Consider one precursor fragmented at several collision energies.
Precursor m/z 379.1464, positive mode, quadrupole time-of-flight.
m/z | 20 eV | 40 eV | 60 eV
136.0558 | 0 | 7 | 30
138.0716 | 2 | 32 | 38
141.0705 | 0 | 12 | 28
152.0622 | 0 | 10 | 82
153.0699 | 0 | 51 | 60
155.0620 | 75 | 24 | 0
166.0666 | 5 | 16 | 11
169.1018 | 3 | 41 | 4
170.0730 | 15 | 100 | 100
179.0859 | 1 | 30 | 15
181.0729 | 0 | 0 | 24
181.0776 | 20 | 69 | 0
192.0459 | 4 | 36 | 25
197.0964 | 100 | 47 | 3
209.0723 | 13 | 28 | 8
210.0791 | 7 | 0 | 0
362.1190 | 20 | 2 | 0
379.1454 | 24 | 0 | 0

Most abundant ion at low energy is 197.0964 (C14H13O+); at high energy it is 170.0730 (C12H10O+).
What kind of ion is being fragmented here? [M+H]+
Formula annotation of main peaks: 362.1190 C22H17FNO3+; 209.0723 C10H10FN2O2+; 197.0964 C14H13O+; 192.0459 C10H7FNO2+; 181.0776 C9H10FN2O+; 179.0859 C14H11+; 170.0730 C12H10O+; 166.0666 C9H9FNO+
What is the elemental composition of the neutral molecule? C22H19FN2O3
Compound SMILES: CC(Oc1ccc(-c2ccccc2)cc1)C(=O)Nc1ccc(F)c(C(N)=O)c1
